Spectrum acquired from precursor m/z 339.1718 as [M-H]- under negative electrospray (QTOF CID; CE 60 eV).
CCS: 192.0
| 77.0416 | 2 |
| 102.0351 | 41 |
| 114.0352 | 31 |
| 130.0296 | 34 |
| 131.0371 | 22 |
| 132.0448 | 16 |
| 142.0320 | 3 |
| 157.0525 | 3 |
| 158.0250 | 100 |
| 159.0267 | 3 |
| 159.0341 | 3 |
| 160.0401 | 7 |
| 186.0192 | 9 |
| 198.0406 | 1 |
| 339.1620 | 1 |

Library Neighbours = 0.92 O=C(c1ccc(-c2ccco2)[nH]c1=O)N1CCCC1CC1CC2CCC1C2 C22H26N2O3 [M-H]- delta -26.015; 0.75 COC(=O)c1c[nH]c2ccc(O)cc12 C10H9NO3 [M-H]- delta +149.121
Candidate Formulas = C11H26FN6O3P (+0.8 ppm), C20H24N2O3 (+1.1 ppm), C12H28N4O5S (+3.0 ppm), C12H25FN4O6 (+9.6 ppm); 42 CHNOPSFCl formulas within 10 ppm
Formula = C20H24N2O3
Fragments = 186.0192 C10H4NO3-, 160.0401 C9H6NO2-, 158.0250 C9H4NO2-, 132.0448 C8H6NO-, 131.0371 C8H5NO-, 130.0296 C8H4NO-, 114.0352 C8H4N-
Smiles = c1ccc(-c2ccc(C(=O)N3CCC4(CCCCC4)CC3)c(=O)[nH]2)o1
